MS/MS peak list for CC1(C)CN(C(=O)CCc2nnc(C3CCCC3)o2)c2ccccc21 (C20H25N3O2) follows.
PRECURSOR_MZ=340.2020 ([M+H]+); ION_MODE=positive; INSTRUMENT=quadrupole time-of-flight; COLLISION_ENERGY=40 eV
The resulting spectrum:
| m/z | rel. int. |
|---|---|
| 72.045 | 9 |
| 82.030 | 6 |
| 94.066 | 16 |
| 100.040 | 42 |
| 125.035 | 16 |
| 148.112 | 8 |
| 193.098 | 100 |
CCS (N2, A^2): 192.4
